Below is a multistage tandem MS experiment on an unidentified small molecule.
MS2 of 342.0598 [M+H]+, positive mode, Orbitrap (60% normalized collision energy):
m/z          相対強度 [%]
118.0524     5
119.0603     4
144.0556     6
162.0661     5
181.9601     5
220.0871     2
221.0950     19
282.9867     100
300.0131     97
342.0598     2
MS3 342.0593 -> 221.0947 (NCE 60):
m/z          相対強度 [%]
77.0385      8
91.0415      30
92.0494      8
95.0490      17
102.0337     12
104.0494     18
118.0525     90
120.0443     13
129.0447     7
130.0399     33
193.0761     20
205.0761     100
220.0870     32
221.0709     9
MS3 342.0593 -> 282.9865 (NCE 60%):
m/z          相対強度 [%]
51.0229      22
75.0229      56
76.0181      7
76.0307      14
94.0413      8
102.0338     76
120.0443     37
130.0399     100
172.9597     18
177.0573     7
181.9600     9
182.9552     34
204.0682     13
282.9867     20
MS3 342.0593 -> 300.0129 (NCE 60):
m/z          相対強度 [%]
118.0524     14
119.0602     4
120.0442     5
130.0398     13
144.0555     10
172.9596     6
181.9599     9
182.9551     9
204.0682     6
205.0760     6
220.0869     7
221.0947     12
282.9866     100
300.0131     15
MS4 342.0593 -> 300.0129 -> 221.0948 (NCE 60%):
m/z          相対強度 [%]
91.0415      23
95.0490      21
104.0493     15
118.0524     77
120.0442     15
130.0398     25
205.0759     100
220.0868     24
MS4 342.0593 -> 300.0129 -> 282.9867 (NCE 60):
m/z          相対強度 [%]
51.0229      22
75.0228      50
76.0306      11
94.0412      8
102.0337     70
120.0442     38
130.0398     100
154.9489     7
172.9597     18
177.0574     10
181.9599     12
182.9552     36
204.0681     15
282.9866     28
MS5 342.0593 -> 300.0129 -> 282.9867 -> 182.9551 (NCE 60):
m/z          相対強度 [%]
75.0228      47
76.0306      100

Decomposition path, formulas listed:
C17H17BrN3+ -(C3H6Br)-> C14H11N3+
C17H17BrN3+ -(C3H9N)-> C14H8BrN2+
C17H17BrN3+ -(C3H6)-> C14H11BrN3+ -(Br)-> C14H11N3+
C17H17BrN3+ -(C3H6)-> C14H11BrN3+ -(H3N)-> C14H8BrN2+
- Neutral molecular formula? C17H16BrN3
- Report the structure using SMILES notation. CC(C)Nc1nc(-c2ccc(Br)cc2)nc2ccccc12
- What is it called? 2-(4-bromophenyl)-N-isopropyl-4-quinazolinamine
